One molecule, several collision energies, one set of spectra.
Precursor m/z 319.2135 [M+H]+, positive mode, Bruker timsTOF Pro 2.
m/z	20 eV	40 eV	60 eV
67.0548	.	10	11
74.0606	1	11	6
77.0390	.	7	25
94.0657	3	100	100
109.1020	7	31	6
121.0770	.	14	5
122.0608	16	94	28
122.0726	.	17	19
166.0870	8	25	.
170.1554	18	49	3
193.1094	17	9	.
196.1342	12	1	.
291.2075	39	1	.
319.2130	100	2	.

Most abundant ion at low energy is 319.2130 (C17H27N4O2+); at high energy it is 94.0657 (C6H8N+).
1. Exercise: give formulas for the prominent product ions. 196.1342 C11H18NO2+, 193.1094 C9H13N4O+, 170.1554 C10H20NO+, 166.0870 C9H12NO2+, 122.0726 C6H8N3+, 122.0608 C7H8NO+, 109.1020 C8H13+, 94.0657 C6H8N+
2. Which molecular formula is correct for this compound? C17H26N4O2
3. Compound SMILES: n1nc2c([nH]1)CCCC2C(=O)N1CCOC(C2CCCCC2)C1
